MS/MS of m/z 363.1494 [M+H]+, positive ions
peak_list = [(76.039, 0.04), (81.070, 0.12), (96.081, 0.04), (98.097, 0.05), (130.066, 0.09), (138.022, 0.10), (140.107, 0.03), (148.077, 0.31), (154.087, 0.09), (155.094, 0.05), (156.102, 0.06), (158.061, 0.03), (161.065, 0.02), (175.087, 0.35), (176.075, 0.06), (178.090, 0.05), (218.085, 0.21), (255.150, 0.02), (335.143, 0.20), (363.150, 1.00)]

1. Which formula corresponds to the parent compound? C17H22N4O3S
2. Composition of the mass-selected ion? C17H23N4O3S+
3. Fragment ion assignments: 218.085 C9H16NO3S+, 178.090 C7H16NO2S+, 176.075 C7H14NO2S+, 140.107 C8H14NO+, 98.097 C6H12N+, 96.081 C6H10N+, 81.070 C6H9+
4. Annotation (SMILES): CS(=O)(=O)C1CCCCC1NC(=O)Cn1cc(-c2ccccc2)nn1
5. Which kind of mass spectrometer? Bruker timsTOF Pro 2
6. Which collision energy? 20 eV
7. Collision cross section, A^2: 185.7
